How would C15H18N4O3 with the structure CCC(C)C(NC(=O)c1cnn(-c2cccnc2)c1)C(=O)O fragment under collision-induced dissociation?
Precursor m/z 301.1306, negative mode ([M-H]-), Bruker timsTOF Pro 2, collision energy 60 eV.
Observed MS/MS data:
**> 30 %** 93.0452,117.0457
**5–30 %** 65.9978,144.0567 [C8H6N3-],170.0355 [C9H4N3O-]
**≤ 5 %** 106.0173,108.0446,118.0392,142.0402 [C8H4N3-],146.0438,158.0372,230.1227
